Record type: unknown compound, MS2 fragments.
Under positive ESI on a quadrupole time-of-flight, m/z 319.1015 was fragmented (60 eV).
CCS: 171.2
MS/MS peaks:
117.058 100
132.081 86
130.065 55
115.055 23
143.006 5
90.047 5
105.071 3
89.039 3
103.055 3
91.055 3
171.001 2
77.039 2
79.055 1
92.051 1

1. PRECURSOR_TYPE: [M+H]+
2. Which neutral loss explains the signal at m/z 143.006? C10H12N2O
3. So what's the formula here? C17H16ClFN2O
4. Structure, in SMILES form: Cc1c(F)ccc(Cl)c1C(=O)NC1CCc2ncccc2C1
